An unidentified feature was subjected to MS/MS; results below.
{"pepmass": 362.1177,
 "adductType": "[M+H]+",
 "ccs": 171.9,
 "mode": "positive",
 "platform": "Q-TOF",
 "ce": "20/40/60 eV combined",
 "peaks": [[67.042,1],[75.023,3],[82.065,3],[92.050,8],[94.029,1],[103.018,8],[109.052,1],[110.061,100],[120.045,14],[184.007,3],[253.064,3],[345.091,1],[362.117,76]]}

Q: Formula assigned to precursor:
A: C17H20N3O4S+
Q: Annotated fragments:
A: 253.064 C11H13N2O3S+; 120.045 C7H6NO+; 110.061 C6H8NO+; 103.018 C7H3O+; 92.050 C6H6N+; 82.065 C5H8N+; 75.023 C6H3+
Q: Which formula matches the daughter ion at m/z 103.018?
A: C7H3O+
Q: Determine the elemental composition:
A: C17H19N3O4S
Q: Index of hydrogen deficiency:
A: 10
Q: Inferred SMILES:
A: n1cccc(OC2CCN(S(=O)(=O)c3cccc(C(N)=O)c3)C2)c1C
